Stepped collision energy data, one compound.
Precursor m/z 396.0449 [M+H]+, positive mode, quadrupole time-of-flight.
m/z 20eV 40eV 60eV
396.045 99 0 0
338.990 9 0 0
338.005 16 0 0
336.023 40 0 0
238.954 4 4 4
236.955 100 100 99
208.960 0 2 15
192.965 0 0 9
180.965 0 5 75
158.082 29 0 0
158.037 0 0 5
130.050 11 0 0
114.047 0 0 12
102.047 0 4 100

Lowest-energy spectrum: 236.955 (C10H6BrO2+) on top. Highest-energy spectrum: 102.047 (C8H6+) on top.
Determine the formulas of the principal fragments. 338.005 C14H13BrNO4+, 336.023 C15H15BrNO3+, 236.955 C10H6BrO2+, 208.960 C9H6BrO+, 180.965 C8H6Br+, 158.082 C7H12NO3+, 130.050 C5H8NO3+, 114.047 C9H6+
Empirical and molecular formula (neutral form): C17H18BrNO5
Write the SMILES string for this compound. COC(=O)C1CN(C(=O)c2oc3ccc(Br)cc3c2C)CC(C)O1
